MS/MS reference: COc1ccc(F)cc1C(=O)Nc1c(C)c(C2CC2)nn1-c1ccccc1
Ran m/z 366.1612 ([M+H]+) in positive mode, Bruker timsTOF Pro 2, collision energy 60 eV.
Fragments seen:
m/z 75.0232 <7> 77.0388 <10> 82.0214 <5> 95.0297 <66> 97.0455 <18> 110.0169 <51> 123.0311 <4> 125.0404 <4> 138.0119 <21> 145.0765 <3> 153.0355 <100> 212.1191 <3>
